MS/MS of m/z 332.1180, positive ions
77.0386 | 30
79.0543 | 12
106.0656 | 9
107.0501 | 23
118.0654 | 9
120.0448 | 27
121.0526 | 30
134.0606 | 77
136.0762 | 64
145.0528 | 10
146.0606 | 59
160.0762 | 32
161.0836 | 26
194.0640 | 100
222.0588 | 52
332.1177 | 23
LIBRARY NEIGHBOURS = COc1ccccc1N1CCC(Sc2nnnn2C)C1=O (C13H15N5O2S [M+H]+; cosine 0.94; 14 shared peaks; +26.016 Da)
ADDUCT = [M+H]+
FORMULA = C15H17N5O2S
PRECURSOR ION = C15H18N5O2S+
SMILES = C=CCn1nnnc1SC1CCN(c2ccccc2OC)C1=O
INSTRUMENT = Bruker timsTOF Pro 2
COLLISION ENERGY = stepped 20/40/60 eV
CCS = 174.6
